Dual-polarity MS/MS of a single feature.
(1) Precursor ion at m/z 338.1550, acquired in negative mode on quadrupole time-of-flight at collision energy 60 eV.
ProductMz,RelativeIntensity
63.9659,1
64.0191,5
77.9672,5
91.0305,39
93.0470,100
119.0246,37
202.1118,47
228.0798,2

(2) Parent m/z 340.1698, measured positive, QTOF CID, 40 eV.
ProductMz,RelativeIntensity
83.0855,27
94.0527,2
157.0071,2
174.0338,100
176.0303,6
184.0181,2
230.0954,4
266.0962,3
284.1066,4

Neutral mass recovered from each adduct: 339.1623 from 338.1550 as [M-H]-, 339.1625 from 340.1698 as [M+H]+.
Q: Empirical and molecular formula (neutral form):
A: C16H25N3O3S
Q: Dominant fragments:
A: from the [M+H]+ precursor, 284.1066 C12H18N3O3S+; 266.0962 C12H16N3O2S+; 230.0954 C9H16N3O2S+; 83.0855 C6H11+
Q: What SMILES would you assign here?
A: CC(C)(C)NS(=O)(=O)c1ccc(NC(=O)C2CCCCC2)nc1
